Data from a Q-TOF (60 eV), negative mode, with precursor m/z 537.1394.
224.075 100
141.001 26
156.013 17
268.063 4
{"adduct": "[2M-H]-", "formula": "C12H15NO4S", "fragments": "224.075 C11H14NO2S-; 156.013 C6H6NO2S-; 141.001 C6H5O2S-", "smiles": "O=C(O)C1CCCN(S(=O)(=O)c2ccccc2)C1"}
